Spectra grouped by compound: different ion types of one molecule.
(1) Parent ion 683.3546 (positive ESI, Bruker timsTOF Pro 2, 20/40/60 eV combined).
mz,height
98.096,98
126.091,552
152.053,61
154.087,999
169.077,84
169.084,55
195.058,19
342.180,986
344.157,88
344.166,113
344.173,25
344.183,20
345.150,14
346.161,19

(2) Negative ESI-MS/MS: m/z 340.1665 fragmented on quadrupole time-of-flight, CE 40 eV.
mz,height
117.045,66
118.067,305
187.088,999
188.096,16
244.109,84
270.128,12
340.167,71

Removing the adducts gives 341.1737 from 683.3546 as [2M+H]+; 341.1738 from 340.1665 as [M-H]-.
1. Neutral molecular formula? C19H23N3O3
2. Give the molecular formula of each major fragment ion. from the [M-H]- precursor, 244.109 C13H14N3O2-, 187.088 C11H11N2O-, 118.067 C8H8N-, 117.045 C7H5N2-
3. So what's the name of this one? N-[4-(4,5-dimethyl-1,3-oxazol-2-yl)phenyl]-2-(2-oxoazepan-1-yl)acetamide
4. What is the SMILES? C1CCCC(=O)N(CC(=O)Nc2ccc(-c3nc(C)c(C)o3)cc2)C1
